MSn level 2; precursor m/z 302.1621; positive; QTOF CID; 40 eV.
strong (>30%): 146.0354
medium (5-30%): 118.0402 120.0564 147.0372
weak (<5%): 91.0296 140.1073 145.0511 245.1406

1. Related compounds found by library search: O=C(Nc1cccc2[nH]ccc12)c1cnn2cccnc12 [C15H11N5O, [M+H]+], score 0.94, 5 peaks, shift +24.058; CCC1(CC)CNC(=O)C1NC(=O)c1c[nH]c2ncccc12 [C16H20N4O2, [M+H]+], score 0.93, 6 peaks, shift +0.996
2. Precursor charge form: [M+H]+
3. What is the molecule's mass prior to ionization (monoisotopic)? 301.1539
4. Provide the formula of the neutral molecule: C15H19N5O2
5. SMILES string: CCC1(CC)CNC(=O)C1NC(=O)c1cnc2cccnn12
